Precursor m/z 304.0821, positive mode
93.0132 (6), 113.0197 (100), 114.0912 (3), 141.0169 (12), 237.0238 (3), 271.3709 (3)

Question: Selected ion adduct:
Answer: [M+H]+
Question: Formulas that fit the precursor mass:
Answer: C11H10ClN9 (+0.2 ppm), C16H17NOS2 (-1.1 ppm), C13H15F2NO3S (+2.5 ppm), C13H10FN5O3 (-6.4 ppm), C11H15ClFN5S (+9.1 ppm); 47 CHNOPSFCl formulas within 10 ppm
Question: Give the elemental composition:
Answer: C13H15F2NO3S
Question: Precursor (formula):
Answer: C13H16F2NO3S+
Question: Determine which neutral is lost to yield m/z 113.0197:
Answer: C7H13NO3S
Question: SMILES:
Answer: CC1C(C)S(=O)(=O)CCN1C(=O)c1cc(F)cc(F)c1
Question: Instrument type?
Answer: Bruker timsTOF Pro 2
Question: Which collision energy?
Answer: 60 eV
Question: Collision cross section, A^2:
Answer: 161.6
